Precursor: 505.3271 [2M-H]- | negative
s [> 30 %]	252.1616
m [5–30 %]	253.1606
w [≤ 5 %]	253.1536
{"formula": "C14H23NO3", "fragments": "252.1616 C14H22NO3-", "instrument": "Bruker timsTOF Pro 2", "collision_energy": "20 eV", "ccs": "231.7"}
